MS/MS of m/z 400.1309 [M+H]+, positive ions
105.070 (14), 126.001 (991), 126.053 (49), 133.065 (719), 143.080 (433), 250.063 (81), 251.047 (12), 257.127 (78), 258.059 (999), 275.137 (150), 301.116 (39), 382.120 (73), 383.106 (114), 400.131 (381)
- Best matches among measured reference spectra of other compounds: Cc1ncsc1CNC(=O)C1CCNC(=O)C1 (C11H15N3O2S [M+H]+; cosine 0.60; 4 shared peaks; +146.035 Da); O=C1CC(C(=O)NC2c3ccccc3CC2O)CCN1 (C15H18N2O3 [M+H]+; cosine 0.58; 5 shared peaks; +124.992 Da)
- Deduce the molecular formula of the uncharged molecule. C18H20F3N3O2S
- Major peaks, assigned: 383.106 C18H18F3N2O2S+, 382.120 C18H19F3N3OS+, 258.059 C14H12NO2S+, 250.063 C9H11F3N3S+, 143.080 C4H10F3N2+, 133.065 C9H9O+, 126.053 C4H7F3N+, 126.001 C5H4NOS+
- Neutral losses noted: H3N (ammonia) to 383.106; H2O (water) to 382.120
- how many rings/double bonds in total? 9
- 2D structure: CCc1ccc(C(=O)Nc2sccc2C(=O)NC(CCN)C(F)(F)F)cc1
- MS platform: Bruker timsTOF Pro 2
- Collision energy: 20 eV
- CCS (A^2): 191.9
